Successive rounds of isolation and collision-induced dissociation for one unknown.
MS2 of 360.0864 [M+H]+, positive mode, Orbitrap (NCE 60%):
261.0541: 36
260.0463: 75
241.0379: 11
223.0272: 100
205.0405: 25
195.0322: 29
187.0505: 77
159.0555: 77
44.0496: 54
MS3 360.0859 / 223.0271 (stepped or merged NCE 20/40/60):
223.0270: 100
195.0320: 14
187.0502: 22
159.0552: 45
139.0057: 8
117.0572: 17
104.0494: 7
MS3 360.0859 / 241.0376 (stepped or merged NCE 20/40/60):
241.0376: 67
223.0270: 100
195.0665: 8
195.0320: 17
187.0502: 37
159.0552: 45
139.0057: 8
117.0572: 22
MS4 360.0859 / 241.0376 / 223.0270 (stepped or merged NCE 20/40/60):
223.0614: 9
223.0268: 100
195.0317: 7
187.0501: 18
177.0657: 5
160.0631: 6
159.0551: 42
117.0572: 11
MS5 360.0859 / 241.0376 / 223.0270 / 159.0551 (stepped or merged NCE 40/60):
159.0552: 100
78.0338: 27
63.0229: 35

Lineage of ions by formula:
C16H15ClN5O3+, minus C6H7N3O gives C10H8ClN2O2+
Formula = C16H14ClN5O3
Smiles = N1(c2cc(C(=O)Nc3ccc(C(N)=O)nc3)ccc2Cl)CCNC1=O
